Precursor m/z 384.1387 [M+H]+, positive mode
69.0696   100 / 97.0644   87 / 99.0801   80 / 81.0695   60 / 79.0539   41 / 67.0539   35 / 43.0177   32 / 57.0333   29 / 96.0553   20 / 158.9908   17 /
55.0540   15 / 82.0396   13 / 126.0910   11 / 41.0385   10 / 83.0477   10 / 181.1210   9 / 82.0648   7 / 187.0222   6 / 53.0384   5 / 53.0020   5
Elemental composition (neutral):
C17H22FN3O4S
Which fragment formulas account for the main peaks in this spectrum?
99.0801 C6H11O+, 97.0644 C6H9O+, 69.0696 C5H9+
What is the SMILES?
CCOc1ccc(S(=O)(=O)Nc2cnn(CC3CCOCC3)c2)cc1F
Instrument:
Orbitrap ID-X
Collision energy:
60% (normalized)
